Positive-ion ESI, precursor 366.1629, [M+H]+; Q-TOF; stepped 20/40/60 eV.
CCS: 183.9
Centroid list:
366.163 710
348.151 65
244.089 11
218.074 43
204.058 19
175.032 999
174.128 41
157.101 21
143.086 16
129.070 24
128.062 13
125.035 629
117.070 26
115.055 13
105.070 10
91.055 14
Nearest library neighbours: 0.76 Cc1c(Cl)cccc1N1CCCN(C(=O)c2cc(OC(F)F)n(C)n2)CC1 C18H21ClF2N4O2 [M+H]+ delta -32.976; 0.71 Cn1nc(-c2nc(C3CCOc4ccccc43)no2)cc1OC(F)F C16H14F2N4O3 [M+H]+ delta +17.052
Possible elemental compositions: C18H21F2N3O3 (+1.4 ppm), C11H18F3N9O2 (+5.7 ppm), C9H25ClFN7O5 (-9.2 ppm), C16H29FNO3PS (-9.2 ppm); 69 CHNOPSFCl formulas within 10 ppm
Predicted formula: C18H21F2N3O3
Annotated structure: C1CN(C(=O)c2cc(OC(F)F)n(C)n2)CC(CO)C1c1ccccc1
